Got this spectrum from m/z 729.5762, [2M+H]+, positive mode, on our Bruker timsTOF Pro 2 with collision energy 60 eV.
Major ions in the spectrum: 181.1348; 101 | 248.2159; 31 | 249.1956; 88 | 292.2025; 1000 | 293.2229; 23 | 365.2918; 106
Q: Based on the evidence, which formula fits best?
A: C20H36N4O2
Q: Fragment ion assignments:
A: 365.2918 C20H37N4O2+, 292.2025 C16H26N3O2+, 249.1956 C15H25N2O+, 181.1348 C10H17N2O+
Q: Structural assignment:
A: CCN(CC)C(=O)N1CCC(C(=O)N2CCC3(CCNCC3)CC2)CC1
